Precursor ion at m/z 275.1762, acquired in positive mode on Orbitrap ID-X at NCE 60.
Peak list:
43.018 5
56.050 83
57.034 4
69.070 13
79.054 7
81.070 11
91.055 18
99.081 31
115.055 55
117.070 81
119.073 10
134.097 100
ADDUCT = [M+H]+
NEUTRAL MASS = 274.1681
PRECURSOR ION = C16H23N2O2+
FRAGMENTS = 134.097 C9H12N+, 117.070 C9H9+, 115.055 C9H7+, 99.081 C6H11O+, 56.050 C3H6N+
FORMULA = C16H22N2O2
RDBE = 7
GROUPS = urea, benzene ring
SMILES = O=C(NCC1CCOCC1)NC1(c2ccccc2)CC1
